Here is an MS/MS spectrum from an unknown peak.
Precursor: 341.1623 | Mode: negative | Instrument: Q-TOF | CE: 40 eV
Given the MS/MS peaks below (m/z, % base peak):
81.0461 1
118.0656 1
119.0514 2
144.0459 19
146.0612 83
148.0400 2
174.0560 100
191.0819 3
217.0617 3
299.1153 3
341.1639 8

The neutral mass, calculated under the [M-H]- assumption, is 341.1623 + 1.0073 = 342.1696 Da.
A 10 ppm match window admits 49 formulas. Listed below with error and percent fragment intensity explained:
C11H22N10OS -0.9 ppm, 100%
C18H22N4O3 +1.1 ppm, 100%
C13H23ClN8O +3.6 ppm, 100%
C12H23N8O2P +4.1 ppm, 100%
Result: C18H22N4O3 (+1.1 ppm, RDBE 10). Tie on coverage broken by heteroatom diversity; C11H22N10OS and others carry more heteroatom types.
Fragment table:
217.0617 C11H9N2O3-, loss of C7H12N2
174.0560 C10H8NO2-, loss of C8H13N3O
146.0612 C9H8NO-, loss of C9H13N3O2
144.0459 C9H6NO-, loss of C9H15N3O2
Substructure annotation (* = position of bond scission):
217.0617 *C(=O)NC(C)c1ccc2c(c1)NC(=O)CO2
174.0560 *C(C)c1ccc2c(c1)NC(=O)CO2
The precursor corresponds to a C18H22N4O3 species with structure CC(NC(=O)Cc1ccn(C(C)C)n1)c1ccc2c(c1)NC(=O)CO2.
